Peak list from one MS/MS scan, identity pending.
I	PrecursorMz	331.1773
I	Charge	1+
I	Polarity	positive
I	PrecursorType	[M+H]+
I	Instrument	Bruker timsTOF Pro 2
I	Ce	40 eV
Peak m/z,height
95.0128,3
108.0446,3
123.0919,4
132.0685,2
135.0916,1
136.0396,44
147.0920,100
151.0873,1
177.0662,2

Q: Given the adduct [M+H]+, what is the neutral mass? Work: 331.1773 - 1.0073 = 330.1700 Da.
Mass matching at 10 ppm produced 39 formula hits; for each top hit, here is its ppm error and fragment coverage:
C10H22N10OS +0.4 ppm, 100%
C17H22N4O3 +2.5 ppm, 100%
C12H23ClN8O +5.1 ppm, 100%
C11H23N8O2P +5.6 ppm, 100%
Coverage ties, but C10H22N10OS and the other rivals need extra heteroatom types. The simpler C17H22N4O3 is right (+2.5 ppm; RDBE 9).
Reading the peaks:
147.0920 C9H11N2+, loss of C8H12N2O3
136.0396 C7H6NO2+, loss of C10H17N3O
123.0919 C7H11N2+, loss of C10H12N2O3
108.0446 C6H6NO+, loss of C11H17N3O2
Bond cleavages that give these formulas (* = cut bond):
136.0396 *C(=O)c1ccc(OC)nc1
123.0919 *CC(*)c1nc(C)c(C)[nH]1
108.0446 *c1ccc(OC)nc1
The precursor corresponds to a C17H22N4O3 species with structure COc1ccc(C(=O)N2CC(OC)CC2c2nc(C)c(C)[nH]2)cn1.
